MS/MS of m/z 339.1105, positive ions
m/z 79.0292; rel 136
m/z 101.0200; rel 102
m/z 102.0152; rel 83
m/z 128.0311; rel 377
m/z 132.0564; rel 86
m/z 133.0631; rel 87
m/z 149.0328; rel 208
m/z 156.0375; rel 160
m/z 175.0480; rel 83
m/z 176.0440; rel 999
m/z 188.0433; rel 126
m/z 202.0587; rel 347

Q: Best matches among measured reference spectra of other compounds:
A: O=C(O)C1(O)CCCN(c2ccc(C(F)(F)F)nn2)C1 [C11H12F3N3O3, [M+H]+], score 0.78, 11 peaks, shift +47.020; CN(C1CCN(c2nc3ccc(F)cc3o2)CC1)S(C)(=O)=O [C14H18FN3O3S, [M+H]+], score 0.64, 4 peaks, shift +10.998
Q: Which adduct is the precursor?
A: [M+H]+
Q: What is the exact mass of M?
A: 338.1024
Q: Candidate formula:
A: C12H17F3N4O2S
Q: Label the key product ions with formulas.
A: 202.0587 C8H7F3N3+, 188.0433 C7H5F3N3+, 176.0440 C6H5F3N3+, 175.0480 C7H6F3N2+, 149.0328 C5H4F3N2+, 79.0292 C4H3N2+
Q: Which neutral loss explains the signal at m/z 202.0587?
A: C4H11NO2S
Q: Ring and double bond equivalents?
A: 5
Q: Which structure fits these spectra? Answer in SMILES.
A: CCS(=O)(=O)NC1CCN(c2ccc(C(F)(F)F)nn2)CC1
Q: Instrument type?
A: Bruker timsTOF Pro 2
Q: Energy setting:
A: 60 eV
Q: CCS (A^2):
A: 167.5
